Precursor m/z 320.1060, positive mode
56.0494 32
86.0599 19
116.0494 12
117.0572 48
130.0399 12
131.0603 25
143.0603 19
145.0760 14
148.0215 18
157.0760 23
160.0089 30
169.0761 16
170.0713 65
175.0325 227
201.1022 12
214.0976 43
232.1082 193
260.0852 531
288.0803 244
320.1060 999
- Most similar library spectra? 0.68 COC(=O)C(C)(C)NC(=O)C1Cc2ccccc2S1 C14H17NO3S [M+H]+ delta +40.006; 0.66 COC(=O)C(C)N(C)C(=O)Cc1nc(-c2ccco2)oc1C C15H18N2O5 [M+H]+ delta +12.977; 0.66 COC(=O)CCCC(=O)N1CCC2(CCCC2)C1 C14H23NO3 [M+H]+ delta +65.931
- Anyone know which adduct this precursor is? [M+H]+
- Identify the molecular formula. C15H17N3O3S
- Exercise: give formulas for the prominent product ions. 288.0803 C14H14N3O2S+, 260.0852 C13H14N3OS+, 214.0976 C12H12N3O+, 175.0325 C9H7N2S+, 170.0713 C10H8N3+
- Tentative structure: COC(=O)CSc1nc(N2CCOCC2)c2ccccc2n1
- Instrument: Orbitrap ID-X, MSn scans merged into one pseudo-MS2
- Energy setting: merged NCE 20/40/45/60
